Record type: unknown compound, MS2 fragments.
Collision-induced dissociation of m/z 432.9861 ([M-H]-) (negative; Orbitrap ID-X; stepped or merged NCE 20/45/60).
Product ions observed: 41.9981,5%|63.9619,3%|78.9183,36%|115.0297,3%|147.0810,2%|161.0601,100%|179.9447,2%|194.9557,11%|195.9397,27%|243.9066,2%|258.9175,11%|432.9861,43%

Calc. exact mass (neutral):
433.9936
Proposed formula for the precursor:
C18H14BrN2O4S-
Can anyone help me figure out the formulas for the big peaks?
258.9175 C7H4BrN2O2S-, 161.0601 C10H9O2-, 78.9183 Br-, 41.9981 CNO-
The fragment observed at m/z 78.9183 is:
Br-
Name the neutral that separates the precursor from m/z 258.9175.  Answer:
C11H10O2
Motif-indicating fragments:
78.9183 = bromide, 41.9981 = cyanate
Neutral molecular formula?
C18H15BrN2O4S
DBE:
12
Structural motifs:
amide, nitrile, sulfonamide, benzene ring, aryl bromide
Q: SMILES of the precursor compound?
Cc1cc2c(cc1C)C(C(=O)NS(=O)(=O)c1cc(Br)cc(C#N)c1)CO2
